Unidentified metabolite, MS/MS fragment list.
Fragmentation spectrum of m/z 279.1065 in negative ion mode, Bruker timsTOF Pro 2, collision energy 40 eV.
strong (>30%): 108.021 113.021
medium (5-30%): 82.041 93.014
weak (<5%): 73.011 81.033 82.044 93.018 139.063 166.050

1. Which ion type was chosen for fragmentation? [M-H]-
2. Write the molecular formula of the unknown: C13H14F2N4O
3. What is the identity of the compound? 1-[1-(3,4-difluorophenyl)ethyl]-1-methyl-3-(1H-pyrazol-4-yl)urea
4. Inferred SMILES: CC(c1ccc(F)c(F)c1)N(C)C(=O)Nc1cn[nH]c1
